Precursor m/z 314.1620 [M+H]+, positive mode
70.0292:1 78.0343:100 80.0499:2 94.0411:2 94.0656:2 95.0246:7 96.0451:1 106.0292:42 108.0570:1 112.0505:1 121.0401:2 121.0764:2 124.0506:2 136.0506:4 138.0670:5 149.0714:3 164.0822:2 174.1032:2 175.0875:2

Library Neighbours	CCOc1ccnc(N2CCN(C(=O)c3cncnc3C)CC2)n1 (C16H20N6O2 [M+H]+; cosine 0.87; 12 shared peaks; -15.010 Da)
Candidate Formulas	C14H24N3O3P (-2.6 ppm), C16H19N5O2 (+2.7 ppm), C10H24ClN5O4 (+9.7 ppm); 27 CHNOPSFCl formulas within 10 ppm
Formula	C16H19N5O2
Fragments	138.0670 C6H8N3O+; 136.0506 C6H6N3O+; 106.0292 C6H4NO+; 95.0246 C4H3N2O+; 78.0343 C5H4N+
Smiles	CCOc1ccnc(N2CCN(C(=O)c3ccncc3)CC2)n1
Name	4-ethoxy-2-[4-(pyridine-4-carbonyl)piperazin-1-yl]pyrimidine
Instrument	Bruker timsTOF Pro 2
Collision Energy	60 eV
Ccs	175.2
